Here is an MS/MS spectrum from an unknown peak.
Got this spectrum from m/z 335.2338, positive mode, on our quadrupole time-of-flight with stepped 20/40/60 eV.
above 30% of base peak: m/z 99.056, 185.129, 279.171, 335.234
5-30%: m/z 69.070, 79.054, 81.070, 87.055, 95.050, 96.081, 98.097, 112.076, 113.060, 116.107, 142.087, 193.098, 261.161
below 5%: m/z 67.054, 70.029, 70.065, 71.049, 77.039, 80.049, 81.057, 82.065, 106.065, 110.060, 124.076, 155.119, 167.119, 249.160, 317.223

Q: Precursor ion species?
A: [M+H]+
Q: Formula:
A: C19H30N2O3
Q: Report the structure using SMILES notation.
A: CC(C)(C)c1ccccc1OCCNC(=O)N1CC(C(C)(C)O)C1
Q: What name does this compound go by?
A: N-[2-(2-tert-butylphenoxy)ethyl]-3-(2-hydroxypropan-2-yl)azetidine-1-carboxamide
